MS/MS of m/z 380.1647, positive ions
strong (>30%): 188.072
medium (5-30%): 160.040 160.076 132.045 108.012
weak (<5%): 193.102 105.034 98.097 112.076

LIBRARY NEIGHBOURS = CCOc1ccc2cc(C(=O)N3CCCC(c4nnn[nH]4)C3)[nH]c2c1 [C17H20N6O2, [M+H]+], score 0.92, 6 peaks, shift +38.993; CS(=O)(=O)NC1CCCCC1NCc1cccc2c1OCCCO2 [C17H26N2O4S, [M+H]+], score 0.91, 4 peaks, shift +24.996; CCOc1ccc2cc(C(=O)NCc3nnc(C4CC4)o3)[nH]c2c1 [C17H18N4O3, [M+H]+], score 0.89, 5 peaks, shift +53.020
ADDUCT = [M+H]+
FORMULA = C18H25N3O4S
SMILES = CCOc1ccc2cc(C(=O)N3CCC(CNS(C)(=O)=O)CC3)[nH]c2c1
INSTRUMENT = Bruker timsTOF Pro 2
COLLISION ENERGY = 40 eV
CCS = 190.7
